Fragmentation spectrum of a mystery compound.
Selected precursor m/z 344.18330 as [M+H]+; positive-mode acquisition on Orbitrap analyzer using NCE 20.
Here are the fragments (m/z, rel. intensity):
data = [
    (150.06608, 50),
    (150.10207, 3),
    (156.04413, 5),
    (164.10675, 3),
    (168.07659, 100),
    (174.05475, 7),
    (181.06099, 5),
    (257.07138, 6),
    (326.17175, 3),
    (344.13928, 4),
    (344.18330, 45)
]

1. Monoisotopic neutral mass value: 343.1757
2. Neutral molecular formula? C16H21N7O2
3. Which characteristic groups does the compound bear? amide, lactam, aniline nitrogen, pyrazole
4. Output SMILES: Cc1cc(N2CCC(NC(=O)c3cnc(N(C)C)cn3)C2=O)n(C)n1
